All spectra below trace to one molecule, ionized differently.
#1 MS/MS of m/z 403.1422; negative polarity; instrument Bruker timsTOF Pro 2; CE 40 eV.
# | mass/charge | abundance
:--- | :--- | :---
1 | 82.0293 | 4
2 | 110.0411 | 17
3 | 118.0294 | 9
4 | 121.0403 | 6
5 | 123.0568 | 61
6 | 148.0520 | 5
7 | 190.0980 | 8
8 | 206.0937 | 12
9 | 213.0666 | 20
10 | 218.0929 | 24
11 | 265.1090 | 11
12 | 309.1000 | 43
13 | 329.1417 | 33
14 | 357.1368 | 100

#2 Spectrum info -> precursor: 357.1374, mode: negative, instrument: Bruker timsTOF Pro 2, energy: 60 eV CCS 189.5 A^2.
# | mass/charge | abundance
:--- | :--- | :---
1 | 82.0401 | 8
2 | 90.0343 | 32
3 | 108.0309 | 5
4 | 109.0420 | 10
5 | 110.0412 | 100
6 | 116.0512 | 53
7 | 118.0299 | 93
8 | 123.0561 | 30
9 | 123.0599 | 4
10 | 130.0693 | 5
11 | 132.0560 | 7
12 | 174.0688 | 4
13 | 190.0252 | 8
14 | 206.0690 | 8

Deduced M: 358.1440 from 403.1422 as [M+HCOO]-, 358.1447 from 357.1374 as [M-H]-.
1. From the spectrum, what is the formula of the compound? C18H19FN4O3
2. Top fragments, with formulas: from the [M+HCOO]- precursor, 357.1368 C18H18FN4O3-; 329.1417 C17H18FN4O2-; 218.0929 C11H12N3O2-; 213.0666 C12H9N2O2-; 123.0568 C6H7N2O-
3. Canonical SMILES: Cn1cc(C(N)=O)cc1C(=O)NC1CCCN(c2ccccc2F)C1=O
